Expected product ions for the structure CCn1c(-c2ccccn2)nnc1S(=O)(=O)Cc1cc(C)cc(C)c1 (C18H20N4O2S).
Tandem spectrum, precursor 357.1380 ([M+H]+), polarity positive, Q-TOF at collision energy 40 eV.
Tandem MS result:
91.0549 6
104.0499 4
105.0463 14
117.0704 3
119.0861 100
131.0610 45
265.1454 69
293.1773 2
